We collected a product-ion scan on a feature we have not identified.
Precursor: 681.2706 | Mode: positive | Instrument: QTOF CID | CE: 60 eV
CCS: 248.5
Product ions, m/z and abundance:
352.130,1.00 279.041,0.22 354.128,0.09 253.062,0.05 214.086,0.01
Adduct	[2M+Na]+
Formula	C14H23N3O4S
Smiles	COc1ccc(CCNC(=O)NC(C)(C)C)cc1S(N)(=O)=O
